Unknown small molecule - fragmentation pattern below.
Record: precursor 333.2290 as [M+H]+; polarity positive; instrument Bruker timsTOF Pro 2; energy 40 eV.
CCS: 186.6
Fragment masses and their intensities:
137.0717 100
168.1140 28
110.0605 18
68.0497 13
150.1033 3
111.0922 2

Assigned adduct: [M+H]+. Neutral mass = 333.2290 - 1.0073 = 332.2217 Da.
Accurate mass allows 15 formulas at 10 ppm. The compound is C18H28N4O2 (+1.5 ppm, 7 rings plus double bonds).
Reading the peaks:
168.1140 C8H14N3O+, loss of C10H15NO
137.0717 C7H9N2O+, loss of C11H20N2O
110.0605 C6H8NO+, loss of C12H21N3O
68.0497 C4H6N+, loss of C14H23N3O2
Taken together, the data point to Cc1noc(C)c1CN(C)C(=O)c1cc(C(C)C)n(C(C)(C)C)n1 (C18H28N4O2).
